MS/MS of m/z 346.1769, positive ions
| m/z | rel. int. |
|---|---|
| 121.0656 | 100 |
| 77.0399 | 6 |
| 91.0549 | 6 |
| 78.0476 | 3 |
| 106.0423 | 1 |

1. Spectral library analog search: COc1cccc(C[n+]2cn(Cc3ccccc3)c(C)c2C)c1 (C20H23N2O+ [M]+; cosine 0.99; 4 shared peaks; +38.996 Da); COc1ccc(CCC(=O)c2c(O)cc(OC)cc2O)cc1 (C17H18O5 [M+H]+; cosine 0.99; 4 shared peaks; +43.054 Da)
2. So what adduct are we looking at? [M+H]+
3. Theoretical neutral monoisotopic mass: 345.1689
4. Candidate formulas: C15H24FN3O5 (-1.1 ppm), C18H23N3O4 (+2.2 ppm), C11H20FN9O3 (+6.7 ppm), C9H22F3N9S (+7.3 ppm), C15H27N3O4S (-7.5 ppm); 47 CHNOPSFCl formulas within 10 ppm
5. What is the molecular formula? C18H23N3O4
6. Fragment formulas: 121.0656 C8H9O+; 91.0549 C7H7+; 77.0399 C6H5+
7. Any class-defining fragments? 121.0656 = methoxybenzyl, 91.0549 = benzyl/tropylium, 77.0399 = phenyl
8. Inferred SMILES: C1(CO)CC(OC)CN1C(=O)c1cnn(Cc2ccc(OC)cc2)c1
9. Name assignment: [(2S,4S)-4-methoxy-1-{1-[(4-methoxyphenyl)methyl]-1H-pyrazole-4-carbonyl}pyrrolidin-2-yl]methanol
10. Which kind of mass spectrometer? Bruker timsTOF Pro 2
11. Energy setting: 60 eV
12. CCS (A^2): 187.7
